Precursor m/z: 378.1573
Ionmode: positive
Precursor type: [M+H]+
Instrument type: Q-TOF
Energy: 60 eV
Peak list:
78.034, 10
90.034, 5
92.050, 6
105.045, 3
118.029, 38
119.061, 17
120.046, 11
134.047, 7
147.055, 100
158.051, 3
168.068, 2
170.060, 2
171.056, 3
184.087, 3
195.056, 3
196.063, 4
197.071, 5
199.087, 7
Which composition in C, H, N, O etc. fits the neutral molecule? C20H19N5O3
What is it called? 2-[5-(1-{furo[3,2-c]pyridin-4-yl}-4-methoxypiperidin-4-yl)-1,2,4-oxadiazol-3-yl]pyridine
Connectivity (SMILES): COC1(c2nc(-c3ccccn3)no2)CCN(c2nccc3occc23)CC1
